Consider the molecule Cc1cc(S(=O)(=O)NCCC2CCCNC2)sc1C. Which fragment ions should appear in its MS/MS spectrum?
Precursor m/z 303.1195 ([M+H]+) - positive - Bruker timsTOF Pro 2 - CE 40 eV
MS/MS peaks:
174.9890, 100 [C6H7O2S2+];
127.0218, 99;
112.1128, 90 [C7H14N+];
110.0971, 54 [C7H12N+];
111.0268, 30 [C6H7S+];
99.0269, 25 [C5H7S+];
191.0855, 9 [C7H15N2O2S+];
82.0656, 9 [C5H8N+];
84.0814, 9 [C5H10N+];
95.0855, 3 [C7H11+];
158.9934, 2 [C6H7OS2+];
81.0712, 2 [C6H9+]
CCS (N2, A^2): 170.2
